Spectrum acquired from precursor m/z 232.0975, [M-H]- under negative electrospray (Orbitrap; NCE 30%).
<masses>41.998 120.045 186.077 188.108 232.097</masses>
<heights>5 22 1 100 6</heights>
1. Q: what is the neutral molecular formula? C13H15NO3
2. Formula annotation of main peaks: 188.108 C12H14NO-, 120.045 C7H6NO-, 41.998 CNO-
3. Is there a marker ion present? 41.998 = cyanate
4. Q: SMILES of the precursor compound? c1ccccc1C(=O)N1CCCC(C(=O)O)C1
